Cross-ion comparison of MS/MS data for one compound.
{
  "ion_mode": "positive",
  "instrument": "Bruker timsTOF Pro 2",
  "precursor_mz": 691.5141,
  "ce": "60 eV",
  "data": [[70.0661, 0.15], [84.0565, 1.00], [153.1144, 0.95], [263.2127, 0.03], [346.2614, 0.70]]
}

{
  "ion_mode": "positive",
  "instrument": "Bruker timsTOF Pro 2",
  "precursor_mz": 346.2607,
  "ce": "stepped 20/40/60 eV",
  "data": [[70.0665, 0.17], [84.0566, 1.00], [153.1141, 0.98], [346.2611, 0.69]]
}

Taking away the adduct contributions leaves 345.2534 from 691.5141 as [2M+H]+, 345.2534 from 346.2607 as [M+H]+.
1. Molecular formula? C19H31N5O
2. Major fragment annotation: from the [M+H]+ precursor, 153.1141 C7H13N4+; 84.0566 C3H6N3+; 70.0665 C4H8N+
3. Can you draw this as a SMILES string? C1CCC(c2nncn2C)N1C(=O)NC1CCC2(CCCCC2)CC1
